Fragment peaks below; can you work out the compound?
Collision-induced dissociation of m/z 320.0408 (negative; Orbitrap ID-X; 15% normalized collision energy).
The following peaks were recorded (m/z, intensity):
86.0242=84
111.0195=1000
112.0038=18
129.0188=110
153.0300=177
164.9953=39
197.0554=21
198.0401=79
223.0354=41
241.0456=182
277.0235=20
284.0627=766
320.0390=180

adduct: [M+Cl]-
neutral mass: 285.0709
precursor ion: C9H11ClN5O6-
neutral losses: ClH (hydrogen chloride) to 284.0627
formula: C9H11N5O6
smiles: [N-]=[N+]=NC1(CO)OC(n2ccc(=O)[nH]c2=O)C(O)C1O
